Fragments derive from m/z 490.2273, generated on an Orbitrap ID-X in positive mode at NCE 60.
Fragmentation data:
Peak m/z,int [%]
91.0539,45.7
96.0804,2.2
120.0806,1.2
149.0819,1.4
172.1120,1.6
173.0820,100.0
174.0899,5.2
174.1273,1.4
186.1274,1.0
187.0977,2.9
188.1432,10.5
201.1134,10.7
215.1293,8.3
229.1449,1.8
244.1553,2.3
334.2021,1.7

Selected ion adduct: [M+H]+
Predicted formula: C27H31N5O2S
What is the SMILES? Cc1ccc(S(=O)(=O)n2ccc3c(N(C)C4CN(Cc5ccccc5)CCC4C)ncnc32)cc1
